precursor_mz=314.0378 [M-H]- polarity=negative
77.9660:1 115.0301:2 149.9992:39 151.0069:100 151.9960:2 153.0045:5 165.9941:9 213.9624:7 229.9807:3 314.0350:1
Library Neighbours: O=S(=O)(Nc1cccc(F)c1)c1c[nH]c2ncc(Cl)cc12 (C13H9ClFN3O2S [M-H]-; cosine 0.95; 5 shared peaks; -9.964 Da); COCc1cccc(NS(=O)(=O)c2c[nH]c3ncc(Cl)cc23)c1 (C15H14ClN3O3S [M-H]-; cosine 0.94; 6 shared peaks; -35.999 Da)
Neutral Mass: 315.0444
Formula: C12H14ClN3O3S
Fragments: 229.9807 C7H5ClN3O2S-; 213.9624 C7H3ClN2O2S-; 151.0069 C7H4ClN2-
Rdbe: 7
Groups: alcohol; sulfonamide; pyridine; aryl chloride
Smiles: CC1(O)CC(NS(=O)(=O)c2c[nH]c3ncc(Cl)cc23)C1
Instrument: Bruker timsTOF Pro 2
Collision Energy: 40 eV
Ccs: 166.1
